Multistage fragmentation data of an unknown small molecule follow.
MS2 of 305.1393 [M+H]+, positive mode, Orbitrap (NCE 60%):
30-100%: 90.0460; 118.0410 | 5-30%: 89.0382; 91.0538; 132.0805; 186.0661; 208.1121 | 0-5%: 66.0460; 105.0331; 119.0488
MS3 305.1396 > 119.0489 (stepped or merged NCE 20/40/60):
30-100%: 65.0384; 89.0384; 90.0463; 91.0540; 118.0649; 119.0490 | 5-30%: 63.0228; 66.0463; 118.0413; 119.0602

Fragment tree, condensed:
C18H17N4O+ -(C10H10N4)-> C8H7O+
{"formula": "C18H16N4O", "smiles": "O=C(c1ccc(Cn2cncn2)cc1)N1CCc2ccccc21", "name": "1-{4-[(1H-1,2,4-TRIAZOL-1-YL)METHYL]BENZOYL}-2,3-DIHYDRO-1H-INDOLE"}
